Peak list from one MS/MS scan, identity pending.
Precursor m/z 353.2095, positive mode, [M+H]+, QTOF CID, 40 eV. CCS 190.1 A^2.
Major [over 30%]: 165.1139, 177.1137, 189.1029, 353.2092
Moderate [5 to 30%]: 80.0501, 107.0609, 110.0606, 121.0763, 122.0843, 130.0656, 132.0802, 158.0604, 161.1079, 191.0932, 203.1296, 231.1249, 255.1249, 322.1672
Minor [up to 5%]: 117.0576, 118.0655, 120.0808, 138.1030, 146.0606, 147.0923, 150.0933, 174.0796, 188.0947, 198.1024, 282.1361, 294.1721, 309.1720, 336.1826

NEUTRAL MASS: 352.2012
PRECURSOR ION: C19H25N6O+
FRAGMENTS: 189.1029 C11H13N2O+, 177.1137 C9H13N4+, 165.1139 C8H13N4+
FORMULA: C19H24N6O
RDBE: 11
GROUPS: lactam, aniline nitrogen, pyridine, pyrrolidine, pyrimidine
NAME: (4S,5R)-1-methyl-5-(pyridin-4-yl)-4-({[6-(pyrrolidin-1-yl)pyrimidin-4-yl]amino}methyl)pyrrolidin-2-one
SMILES: CN1C(=O)CC(CNc2cc(N3CCCC3)ncn2)C1c1ccncc1
